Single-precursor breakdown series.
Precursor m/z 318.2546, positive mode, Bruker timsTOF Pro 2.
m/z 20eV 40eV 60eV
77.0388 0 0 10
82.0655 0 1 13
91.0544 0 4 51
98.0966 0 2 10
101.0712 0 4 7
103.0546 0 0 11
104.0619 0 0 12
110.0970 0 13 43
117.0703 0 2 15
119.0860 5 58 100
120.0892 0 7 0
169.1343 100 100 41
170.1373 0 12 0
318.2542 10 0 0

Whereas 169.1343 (C9H17N2O+) is the most intense fragment under gentle conditions, 119.0860 (C9H11+) prevails under harsh ones.
What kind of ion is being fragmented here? [M+H]+
Label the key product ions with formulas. 169.1343 C9H17N2O+, 119.0860 C9H11+, 117.0703 C9H9+, 110.0970 C7H12N+, 104.0619 C8H8+, 103.0546 C8H7+, 98.0966 C6H12N+, 91.0544 C7H7+
What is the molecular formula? C19H31N3O
Compound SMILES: CNC(=O)CN1CCC(CN(C)Cc2ccc(C)cc2C)CC1
